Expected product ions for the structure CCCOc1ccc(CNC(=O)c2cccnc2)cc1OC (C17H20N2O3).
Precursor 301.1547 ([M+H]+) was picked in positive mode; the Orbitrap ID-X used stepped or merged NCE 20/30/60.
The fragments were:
80.0491:5 94.0410:2 106.0285:6 108.0441:8 122.0359:11 123.0550:20 135.0550:6 137.0595:100 152.0704:5 179.1066:11 194.1175:9 259.1079:11 301.1551:79
